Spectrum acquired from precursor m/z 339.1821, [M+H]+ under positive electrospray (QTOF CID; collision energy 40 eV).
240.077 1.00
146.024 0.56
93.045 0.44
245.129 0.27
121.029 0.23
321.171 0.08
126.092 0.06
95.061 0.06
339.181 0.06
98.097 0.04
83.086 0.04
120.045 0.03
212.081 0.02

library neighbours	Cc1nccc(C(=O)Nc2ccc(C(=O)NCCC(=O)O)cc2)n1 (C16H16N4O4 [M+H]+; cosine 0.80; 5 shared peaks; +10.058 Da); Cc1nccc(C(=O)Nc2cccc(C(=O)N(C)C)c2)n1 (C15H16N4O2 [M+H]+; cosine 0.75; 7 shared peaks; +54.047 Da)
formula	C19H22N4O2
fragments	321.171 C19H21N4O+, 245.129 C14H17N2O2+, 240.077 C13H10N3O2+, 146.024 C8H4NO2+, 126.092 C7H12NO+, 98.097 C6H12N+, 95.061 C5H7N2+, 93.045 C5H5N2+
smiles	Cc1nccc(C(=O)Nc2ccc(C(=O)N3CCCCCC3)cc2)n1
